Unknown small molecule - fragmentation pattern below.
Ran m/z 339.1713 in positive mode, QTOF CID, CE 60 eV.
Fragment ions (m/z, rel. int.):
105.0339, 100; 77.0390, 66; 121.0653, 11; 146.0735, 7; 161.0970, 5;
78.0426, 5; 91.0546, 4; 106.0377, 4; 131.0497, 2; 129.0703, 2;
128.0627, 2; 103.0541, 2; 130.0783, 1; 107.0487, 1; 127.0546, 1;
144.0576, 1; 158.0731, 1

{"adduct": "[M+H]+", "formula": "C20H22N2O3", "smiles": "COc1ccc(C2CCN(C(=O)CNC(=O)c3ccccc3)C2)cc1"}
